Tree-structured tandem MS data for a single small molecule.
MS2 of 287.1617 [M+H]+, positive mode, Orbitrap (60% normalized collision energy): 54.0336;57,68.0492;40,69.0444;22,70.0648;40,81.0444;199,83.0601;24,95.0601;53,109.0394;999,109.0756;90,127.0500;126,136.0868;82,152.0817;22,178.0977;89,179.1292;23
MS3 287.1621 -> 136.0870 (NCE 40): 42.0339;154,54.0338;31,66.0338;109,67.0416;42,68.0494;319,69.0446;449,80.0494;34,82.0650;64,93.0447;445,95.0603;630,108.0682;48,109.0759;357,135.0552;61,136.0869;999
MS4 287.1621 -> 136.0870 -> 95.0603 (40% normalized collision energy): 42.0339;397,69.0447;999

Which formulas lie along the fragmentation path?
C14H19N6O+ -(C7H9N3O)-> C7H10N3+ -(C2H3N)-> C5H7N2+
Q: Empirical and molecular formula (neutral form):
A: C14H18N6O
Q: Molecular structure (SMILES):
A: Cc1nccc(N2CCN(C(=O)c3cncn3C)CC2)n1
